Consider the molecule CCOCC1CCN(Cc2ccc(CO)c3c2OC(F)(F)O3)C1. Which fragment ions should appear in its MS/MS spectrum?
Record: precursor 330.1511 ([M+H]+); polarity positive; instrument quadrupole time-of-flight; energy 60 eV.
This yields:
strong (>30%): 77.0394 79.0550 107.0497 [C7H7O+] 152.0276
medium (5-30%): 108.0375
weak (<5%): 82.0664 [C5H8N+] 89.0392 135.0456
